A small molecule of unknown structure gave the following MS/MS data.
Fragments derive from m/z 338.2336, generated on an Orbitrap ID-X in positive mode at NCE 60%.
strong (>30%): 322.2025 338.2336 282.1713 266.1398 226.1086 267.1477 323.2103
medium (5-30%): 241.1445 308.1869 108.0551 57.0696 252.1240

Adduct [M+H]+ -> M = 338.2336 - 1.0073 = 337.2263 Da
At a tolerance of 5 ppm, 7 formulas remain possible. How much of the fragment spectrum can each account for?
C16H32FNO5 -0.4 ppm, 96%
C20H27N5 -1.0 ppm, 100%
C17H36FNS2 -3.0 ppm, 67%
C20H27N5 explains the most fragment signal, so it is taken as the formula (-1.0 ppm, 10 rings plus double bonds).
Fragments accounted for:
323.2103 C19H25N5+, loss of a methyl radical (CH3)
322.2025 C19H24N5+, loss of CH4
308.1869 C18H22N5+, loss of C2H6
282.1713 C16H20N5+, loss of butene (C4H8)
267.1477 C15H17N5+, loss of C5H11
266.1398 C15H16N5+, loss of C5H12
252.1240 C14H14N5+, loss of C6H14
226.1086 C12H12N5+, loss of C8H16
57.0696 C4H9+, loss of C16H19N5; butyl cation
Assign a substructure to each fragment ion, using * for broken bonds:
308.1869 *CCNc1cc(C)nc2nc(-c3ccc(C(C)(C)C)cc3)nn12
252.1240 *CCNc1cc(C)nc2nc(-c3ccc(*)cc3)nn12
226.1086 *Nc1cc(C)nc2nc(-c3ccc(*)cc3)nn12
Formula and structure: C20H27N5; CCCCNc1cc(C)nc2nc(-c3ccc(C(C)(C)C)cc3)nn12
